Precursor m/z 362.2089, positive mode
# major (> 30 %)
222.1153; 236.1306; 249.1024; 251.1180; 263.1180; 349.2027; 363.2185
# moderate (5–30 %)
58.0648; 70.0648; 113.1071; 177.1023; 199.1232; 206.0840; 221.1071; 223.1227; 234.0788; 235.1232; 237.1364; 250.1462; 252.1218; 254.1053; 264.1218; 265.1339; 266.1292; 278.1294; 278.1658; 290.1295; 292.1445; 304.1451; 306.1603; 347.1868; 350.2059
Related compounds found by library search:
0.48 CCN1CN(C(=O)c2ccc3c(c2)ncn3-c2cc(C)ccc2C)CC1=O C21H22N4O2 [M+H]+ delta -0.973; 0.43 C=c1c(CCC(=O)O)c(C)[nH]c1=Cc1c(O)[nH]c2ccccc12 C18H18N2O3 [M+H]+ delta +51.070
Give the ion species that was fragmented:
[M]+
Top-ranked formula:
C22H26N4O
Give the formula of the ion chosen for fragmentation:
C22H26N4O+
Instrument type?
Orbitrap ID-X
CE:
NCE 45%
